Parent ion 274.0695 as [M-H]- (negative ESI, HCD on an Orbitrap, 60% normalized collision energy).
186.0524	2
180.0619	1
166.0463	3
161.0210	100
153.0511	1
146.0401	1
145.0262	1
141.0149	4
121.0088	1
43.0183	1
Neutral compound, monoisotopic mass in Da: 275.0769
Candidate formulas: C10H14F5NS (+0.2 ppm), C10H9N7O3 (+0.3 ppm), C12H12F3NO3 (-0.6 ppm), C6H13F3N5O2P (+3.2 ppm), C9H19ClFNO3S (+3.5 ppm); 17 CHNOPSFCl formulas within 5 ppm
Which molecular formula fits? C12H12F3NO3
What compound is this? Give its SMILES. O=C(O)c1cc(C(F)(F)F)ccc1N1CCOCC1
